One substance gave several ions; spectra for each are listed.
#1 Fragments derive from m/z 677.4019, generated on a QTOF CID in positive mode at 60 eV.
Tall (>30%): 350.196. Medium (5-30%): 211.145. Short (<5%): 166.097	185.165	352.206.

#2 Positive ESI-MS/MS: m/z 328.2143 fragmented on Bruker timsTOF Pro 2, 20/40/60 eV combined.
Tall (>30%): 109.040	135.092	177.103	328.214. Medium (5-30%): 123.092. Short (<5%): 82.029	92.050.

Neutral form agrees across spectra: 327.2063 from 677.4019 as [2M+Na]+, 327.2070 from 328.2143 as [M+H]+.
What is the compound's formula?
C18H25N5O
Write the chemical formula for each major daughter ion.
from the [2M+Na]+ precursor, 350.196 C18H25N5NaO+
Structure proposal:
Cc1c(C(=O)NCc2ncccc2N(C)C)cnn1C1CCCC1
